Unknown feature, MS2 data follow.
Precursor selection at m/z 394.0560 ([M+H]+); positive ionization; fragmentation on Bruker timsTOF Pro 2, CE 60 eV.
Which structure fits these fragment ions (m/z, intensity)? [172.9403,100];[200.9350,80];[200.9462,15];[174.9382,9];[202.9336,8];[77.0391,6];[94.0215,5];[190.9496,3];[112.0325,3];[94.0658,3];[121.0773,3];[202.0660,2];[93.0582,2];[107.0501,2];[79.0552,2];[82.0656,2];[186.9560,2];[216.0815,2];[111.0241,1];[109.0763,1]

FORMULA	C17H17BrFN3O2
SMILES	CCc1nnc(C23CCC2CCN3C(=O)c2cc(F)cc(Br)c2)o1
NAME	rac-(1R,5R)-2-(3-bromo-5-fluorobenzoyl)-1-(5-ethyl-1,3,4-oxadiazol-2-yl)-2-azabicyclo[3.2.0]heptane
